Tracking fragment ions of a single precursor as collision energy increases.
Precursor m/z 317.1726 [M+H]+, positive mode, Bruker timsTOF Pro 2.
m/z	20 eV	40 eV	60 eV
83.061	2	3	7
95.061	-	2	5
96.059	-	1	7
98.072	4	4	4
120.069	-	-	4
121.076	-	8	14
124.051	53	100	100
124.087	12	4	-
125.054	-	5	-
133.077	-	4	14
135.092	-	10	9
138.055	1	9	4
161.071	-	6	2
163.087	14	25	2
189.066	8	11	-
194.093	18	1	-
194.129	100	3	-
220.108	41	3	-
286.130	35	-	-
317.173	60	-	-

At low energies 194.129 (C10H16N3O+) dominates the spectrum; 124.051 (C5H6N3O+) does so at high energies.
Q: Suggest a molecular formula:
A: C15H20N6O2
Q: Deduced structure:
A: CN1C(=O)CCC(C(=O)Nc2nccn2C)C1c1nccn1C
Q: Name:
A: (2S,3S)-1-methyl-N,2-bis(1-methyl-1H-imidazol-2-yl)-6-oxopiperidine-3-carboxamide
